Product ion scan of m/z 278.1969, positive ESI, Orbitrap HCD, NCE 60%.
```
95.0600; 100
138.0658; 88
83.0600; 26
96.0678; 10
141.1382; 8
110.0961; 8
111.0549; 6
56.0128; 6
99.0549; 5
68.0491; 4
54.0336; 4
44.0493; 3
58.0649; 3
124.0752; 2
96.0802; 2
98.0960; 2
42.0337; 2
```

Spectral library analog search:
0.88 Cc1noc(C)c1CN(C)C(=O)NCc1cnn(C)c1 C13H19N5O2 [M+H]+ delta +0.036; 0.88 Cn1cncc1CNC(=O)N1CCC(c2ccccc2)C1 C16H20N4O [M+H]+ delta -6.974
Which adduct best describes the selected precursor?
[M+H]+
Neutral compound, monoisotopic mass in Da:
277.1903
Q: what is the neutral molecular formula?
C14H23N5O
Structure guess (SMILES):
CN1CC2CCCN(C(=O)NCc3cncn3C)C2C1
Proposed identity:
(4aS,7aS)-6-methyl-N-[(1-methyl-1H-imidazol-5-yl)methyl]-octahydro-1H-pyrrolo[3,4-b]pyridine-1-carboxamide
